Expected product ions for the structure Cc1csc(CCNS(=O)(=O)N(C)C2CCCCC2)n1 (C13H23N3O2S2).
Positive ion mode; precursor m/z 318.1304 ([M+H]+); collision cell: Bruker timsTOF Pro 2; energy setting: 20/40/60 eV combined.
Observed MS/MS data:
| m/z | rel. int. |
|---|---|
| 205.0110 | 100 |
| 113.0304 | 36 |
| 114.1286 | 21 |
| 126.0381 | 11 |
| 318.1308 | 10 |
| 112.0226 | 8 |
| 141.0492 | 6 |
| 143.0646 | 2 |
| 252.0806 | 2 |
